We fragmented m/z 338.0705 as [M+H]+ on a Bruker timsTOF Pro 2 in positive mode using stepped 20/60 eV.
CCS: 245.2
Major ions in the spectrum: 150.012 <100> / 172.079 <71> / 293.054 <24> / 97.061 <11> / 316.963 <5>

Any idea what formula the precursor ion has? C15H14ClFN3O3+
Empirical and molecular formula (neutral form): C15H13ClFN3O3
Give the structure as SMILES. NC(=O)C1CC(F)CN1C(=O)c1coc(-c2ccccc2Cl)n1
What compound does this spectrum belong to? (2S,4R)-1-[2-(2-chlorophenyl)-1,3-oxazole-4-carbonyl]-4-fluoropyrrolidine-2-carboxamide
